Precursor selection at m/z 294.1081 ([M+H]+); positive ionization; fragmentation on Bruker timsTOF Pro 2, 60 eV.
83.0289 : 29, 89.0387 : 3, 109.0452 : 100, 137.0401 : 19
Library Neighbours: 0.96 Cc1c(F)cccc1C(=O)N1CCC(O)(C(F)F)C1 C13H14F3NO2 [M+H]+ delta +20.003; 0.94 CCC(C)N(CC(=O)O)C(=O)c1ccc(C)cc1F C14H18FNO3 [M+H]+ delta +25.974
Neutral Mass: 293.0998
Formula: C14H16FN3OS
Fragments: 137.0401 C8H6FO+; 109.0452 C7H6F+; 89.0387 C7H5+
Diagnostic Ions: 109.0452 = fluorobenzyl
Groups: amide; benzene ring; aryl fluoride
Smiles: Cc1cc(C(=O)Nc2nc(C(C)(C)C)ns2)ccc1F
